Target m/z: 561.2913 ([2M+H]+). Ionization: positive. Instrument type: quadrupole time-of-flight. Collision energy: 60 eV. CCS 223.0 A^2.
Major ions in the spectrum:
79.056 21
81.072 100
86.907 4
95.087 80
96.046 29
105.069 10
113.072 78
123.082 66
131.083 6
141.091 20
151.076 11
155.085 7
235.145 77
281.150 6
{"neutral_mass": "280.1423", "formula": "C14H20N2O4", "rdbe": "6", "groups": "carboxylic acid; amide", "smiles": "Cc1noc(C)c1NC(=O)CC1CCC(C(=O)O)CC1"}
